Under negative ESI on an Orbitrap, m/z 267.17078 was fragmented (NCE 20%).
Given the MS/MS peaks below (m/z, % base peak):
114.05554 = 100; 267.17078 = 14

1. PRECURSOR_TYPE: [M-H]-
2. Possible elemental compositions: C9H25ClN6O (+0.8 ppm), C14H24N2O3 (-2.4 ppm), C7H21FN8O2 (+3.4 ppm), C14H27ClF2 (+4.2 ppm), C7H24N8OS (-4.9 ppm); 7 CHNOPSFCl formulas within 5 ppm
3. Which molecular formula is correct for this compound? C14H24N2O3
4. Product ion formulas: 114.05554 C5H8NO2-
5. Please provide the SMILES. CC(NC(=O)NC1CC(C(=O)O)C1)C1CCCCC1
